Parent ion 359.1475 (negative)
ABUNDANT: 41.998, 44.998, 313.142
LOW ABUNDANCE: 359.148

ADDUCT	[M+HCOO]-
FORMULA	C15H18N6O2
DIAGNOSTIC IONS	41.998 = cyanate
RDBE	10
SMILES	C1(Cn2ccnn2)CCCN(C(=O)c2ccc(C(N)=O)cn2)C1
INSTRUMENT	Orbitrap ID-X, MSn scans merged into one pseudo-MS2
COLLISION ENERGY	NCE 15/20/40/60 merged
